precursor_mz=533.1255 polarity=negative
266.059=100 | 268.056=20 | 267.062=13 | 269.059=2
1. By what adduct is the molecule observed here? [2M-H]-
2. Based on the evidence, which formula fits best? C13H14ClNO3
3. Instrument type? Bruker timsTOF Pro 2
4. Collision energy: 20 eV
5. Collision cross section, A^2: 234.1
